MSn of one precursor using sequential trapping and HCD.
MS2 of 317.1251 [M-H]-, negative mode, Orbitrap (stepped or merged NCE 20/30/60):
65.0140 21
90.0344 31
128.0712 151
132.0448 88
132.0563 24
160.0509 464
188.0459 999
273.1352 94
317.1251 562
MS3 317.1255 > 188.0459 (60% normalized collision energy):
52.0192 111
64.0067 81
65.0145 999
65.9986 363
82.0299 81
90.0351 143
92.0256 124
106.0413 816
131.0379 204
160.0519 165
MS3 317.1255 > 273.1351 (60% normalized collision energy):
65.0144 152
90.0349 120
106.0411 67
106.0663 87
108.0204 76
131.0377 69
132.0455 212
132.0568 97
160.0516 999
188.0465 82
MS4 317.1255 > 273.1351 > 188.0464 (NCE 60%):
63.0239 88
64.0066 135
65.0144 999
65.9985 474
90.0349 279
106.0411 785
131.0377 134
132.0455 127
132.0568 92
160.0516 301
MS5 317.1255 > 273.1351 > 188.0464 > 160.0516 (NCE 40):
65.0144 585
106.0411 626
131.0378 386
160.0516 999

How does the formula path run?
C15H17N4O4- -(C6H11NO2)-> C9H6N3O2-
C15H17N4O4- -(CO2)-> C14H17N4O2- -(C5H11N)-> C9H6N3O2- -(CO)-> C8H6N3O-
What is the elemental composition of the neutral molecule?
C15H18N4O4
Annotated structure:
Cc1nc2cc[nH]n2c(=O)c1CC(=O)N1CCCC(C(=O)O)C1
